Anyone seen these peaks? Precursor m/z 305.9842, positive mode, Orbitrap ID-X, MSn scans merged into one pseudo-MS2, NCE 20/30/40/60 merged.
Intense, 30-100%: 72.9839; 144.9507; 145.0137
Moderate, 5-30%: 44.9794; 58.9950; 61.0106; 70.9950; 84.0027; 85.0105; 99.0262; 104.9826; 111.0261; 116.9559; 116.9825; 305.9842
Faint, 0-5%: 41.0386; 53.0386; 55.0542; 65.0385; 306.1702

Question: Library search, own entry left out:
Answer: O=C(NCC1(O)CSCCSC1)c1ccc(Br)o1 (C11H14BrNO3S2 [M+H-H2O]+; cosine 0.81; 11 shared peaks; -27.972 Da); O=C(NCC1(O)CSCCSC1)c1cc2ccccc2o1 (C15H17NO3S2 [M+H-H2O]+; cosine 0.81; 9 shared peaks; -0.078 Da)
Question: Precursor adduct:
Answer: [M+H-H2O]+
Question: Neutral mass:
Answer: 322.9875
Question: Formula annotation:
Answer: C11H14ClNO2S3
Question: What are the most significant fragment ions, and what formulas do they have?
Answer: 145.0137 C6H9S2+, 144.9507 C5H2ClOS+, 116.9825 C4H5S2+
Question: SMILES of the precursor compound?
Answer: S1CCSCC(O)(CNC(=O)c2ccc(Cl)s2)C1
